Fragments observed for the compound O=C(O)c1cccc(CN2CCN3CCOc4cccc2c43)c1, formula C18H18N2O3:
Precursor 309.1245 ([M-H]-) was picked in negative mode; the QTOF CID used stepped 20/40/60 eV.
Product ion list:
# intense, > 30 %
309.125 147.057 265.133
# moderate, 5–30 %
145.041 174.079
# faint, ≤ 5 %
131.076
Ion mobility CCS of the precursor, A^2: 191.2
